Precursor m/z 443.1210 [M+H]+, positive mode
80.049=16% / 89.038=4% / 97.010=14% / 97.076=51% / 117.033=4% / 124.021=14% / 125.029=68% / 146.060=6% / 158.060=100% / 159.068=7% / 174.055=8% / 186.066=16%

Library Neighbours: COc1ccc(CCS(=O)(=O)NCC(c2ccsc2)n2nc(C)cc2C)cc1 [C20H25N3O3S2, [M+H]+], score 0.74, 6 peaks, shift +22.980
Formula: C21H22N4O3S2
Fragments: 158.060 C10H8NO+, 125.029 C6H7NS+, 97.076 C5H9N2+
Groups: sulfonamide; benzene ring; thiophene; pyrazole
Smiles: Cc1cc(C)n(C(CNS(=O)(=O)c2ccc(-c3coc(C)n3)cc2)c2cccs2)n1
Instrument: Orbitrap ID-X
Collision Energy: NCE 60%
